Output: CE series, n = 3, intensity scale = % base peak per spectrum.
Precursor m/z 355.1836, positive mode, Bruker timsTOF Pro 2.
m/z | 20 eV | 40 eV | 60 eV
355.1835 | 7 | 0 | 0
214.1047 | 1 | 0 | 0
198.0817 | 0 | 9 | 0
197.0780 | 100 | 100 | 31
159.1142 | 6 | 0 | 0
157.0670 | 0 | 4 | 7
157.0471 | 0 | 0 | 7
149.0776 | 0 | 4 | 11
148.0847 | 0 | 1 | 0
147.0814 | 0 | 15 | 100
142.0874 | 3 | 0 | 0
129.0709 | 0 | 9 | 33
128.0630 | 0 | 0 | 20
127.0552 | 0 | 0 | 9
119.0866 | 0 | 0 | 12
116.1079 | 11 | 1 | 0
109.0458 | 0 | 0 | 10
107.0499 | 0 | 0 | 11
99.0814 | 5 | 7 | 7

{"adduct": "[M+H]+", "fragments": "197.0780 C11H11F2O+, 116.1079 C6H14NO+", "formula": "C18H24F2N2O3", "smiles": "c1cc(OC(F)F)cc2c1C(NC(=O)NCC1CCOCC1)CCC2"}
